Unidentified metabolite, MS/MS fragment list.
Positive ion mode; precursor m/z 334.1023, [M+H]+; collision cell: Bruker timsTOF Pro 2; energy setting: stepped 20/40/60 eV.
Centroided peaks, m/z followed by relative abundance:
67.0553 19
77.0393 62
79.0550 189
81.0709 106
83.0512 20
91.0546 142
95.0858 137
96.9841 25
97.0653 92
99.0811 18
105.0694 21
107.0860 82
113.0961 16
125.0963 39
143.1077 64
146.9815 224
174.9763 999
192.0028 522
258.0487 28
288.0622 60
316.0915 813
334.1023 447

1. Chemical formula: C15H18ClF2NO3
2. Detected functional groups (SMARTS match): amide, alcohol, benzene ring, aryl fluoride, aryl chloride
3. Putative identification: 4-chloro-2,5-difluoro-N-[3-hydroxy-1-(oxan-4-yl)propyl]benzamide
4. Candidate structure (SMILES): O=C(NC(CCO)C1CCOCC1)c1cc(F)c(Cl)cc1F
